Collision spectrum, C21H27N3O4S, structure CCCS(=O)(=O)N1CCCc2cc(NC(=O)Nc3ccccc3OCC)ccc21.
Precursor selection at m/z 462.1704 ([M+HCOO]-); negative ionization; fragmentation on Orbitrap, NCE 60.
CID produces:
strong (>30%): 63.9618 107.0166
medium (5-30%): 64.9697
weak (<5%): 44.9977 108.0448
